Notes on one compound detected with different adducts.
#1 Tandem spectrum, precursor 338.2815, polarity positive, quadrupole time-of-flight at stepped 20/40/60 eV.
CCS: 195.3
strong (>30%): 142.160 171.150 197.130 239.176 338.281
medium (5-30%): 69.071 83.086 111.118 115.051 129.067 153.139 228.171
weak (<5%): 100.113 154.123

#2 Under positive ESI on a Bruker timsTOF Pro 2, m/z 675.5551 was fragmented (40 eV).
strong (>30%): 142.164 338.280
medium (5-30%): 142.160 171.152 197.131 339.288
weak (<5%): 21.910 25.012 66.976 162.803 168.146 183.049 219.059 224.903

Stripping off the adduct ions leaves 337.2742 from 338.2815 as [M+H]+, 337.2739 from 675.5551 as [2M+H]+.
formula: C19H35N3O2
fragments: from the [2M+H]+ precursor, 338.280 C19H36N3O2+, 142.160 C9H20N+
smiles: C1CCCCCCC1N(C)C(=O)NCCC(=O)NC1CCCCC1
